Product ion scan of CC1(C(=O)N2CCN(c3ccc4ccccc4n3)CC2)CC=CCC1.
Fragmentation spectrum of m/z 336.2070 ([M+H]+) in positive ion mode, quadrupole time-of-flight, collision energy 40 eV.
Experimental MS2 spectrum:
67.0550 7 C5H7+
93.0705 5 C7H9+
95.0862 100 C7H11+
171.0920 12 C11H11N2+
214.1346 6 C13H16N3+
CCS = 179.6
